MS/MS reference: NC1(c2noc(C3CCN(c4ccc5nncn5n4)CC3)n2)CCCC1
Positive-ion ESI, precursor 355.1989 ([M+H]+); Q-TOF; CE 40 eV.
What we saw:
M/Z	I	Ion
82.0663	5	C5H8N+
84.0816	2	C5H10N+
121.0516	14	C5H5N4+
148.0625	46	C6H6N5+
174.0781	7	C8H8N5+
202.1095	48	C10H12N5+
230.1044	18
272.1264	100	C12H14N7O+
CCS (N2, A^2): 178.2
